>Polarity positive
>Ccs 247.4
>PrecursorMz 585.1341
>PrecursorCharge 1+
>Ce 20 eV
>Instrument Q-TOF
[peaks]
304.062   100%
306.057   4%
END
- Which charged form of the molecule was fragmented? [2M+Na]+
- State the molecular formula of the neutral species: C13H15NO4S
- Assign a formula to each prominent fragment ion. 304.062 C13H15NNaO4S+
